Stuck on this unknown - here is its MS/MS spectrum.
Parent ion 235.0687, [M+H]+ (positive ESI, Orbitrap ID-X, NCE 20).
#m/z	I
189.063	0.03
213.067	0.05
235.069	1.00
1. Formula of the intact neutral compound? C9H9F3N2O2
2. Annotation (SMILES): O=C(O)c1c(C(F)(F)F)nc2n1CCCC2
